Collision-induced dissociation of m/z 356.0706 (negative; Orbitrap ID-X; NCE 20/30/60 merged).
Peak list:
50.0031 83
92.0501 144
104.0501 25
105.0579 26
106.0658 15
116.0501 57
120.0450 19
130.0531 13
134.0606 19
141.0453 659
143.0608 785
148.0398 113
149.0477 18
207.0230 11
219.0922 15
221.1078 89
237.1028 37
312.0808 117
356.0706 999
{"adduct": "[M-H]-", "neutral_losses": "CO2 (carbon dioxide) to 312.0808", "formula": "C17H15N3O4S", "groups": "carboxylic acid; aniline nitrogen; sulfonamide; benzene ring; pyrazole", "smiles": "Cc1cc(NS(=O)(=O)c2cnn(-c3ccccc3)c2)cc(C(=O)O)c1"}
